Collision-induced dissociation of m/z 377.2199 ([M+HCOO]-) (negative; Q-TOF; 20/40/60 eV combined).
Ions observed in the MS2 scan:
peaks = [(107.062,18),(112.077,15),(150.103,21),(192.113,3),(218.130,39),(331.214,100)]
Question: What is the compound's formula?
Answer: C18H28N4O2
Question: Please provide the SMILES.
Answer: Cc1cccc(NCCNC(=O)CC(C)NC(=O)C2CCCC2)n1
